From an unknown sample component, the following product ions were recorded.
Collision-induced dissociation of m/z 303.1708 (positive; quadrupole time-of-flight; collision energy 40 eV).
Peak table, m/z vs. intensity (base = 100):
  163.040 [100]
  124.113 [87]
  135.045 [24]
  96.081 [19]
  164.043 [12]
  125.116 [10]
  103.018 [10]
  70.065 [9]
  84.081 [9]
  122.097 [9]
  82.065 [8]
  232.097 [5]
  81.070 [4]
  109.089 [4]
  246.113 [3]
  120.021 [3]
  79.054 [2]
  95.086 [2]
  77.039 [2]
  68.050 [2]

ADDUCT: [M+H]+
NEUTRAL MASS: 302.1630
FORMULA: C17H22N2O3
RDBE: 8
SMILES: COC(=O)c1ccc(C(=O)NC2CCN(C3CC3)CC2)cc1
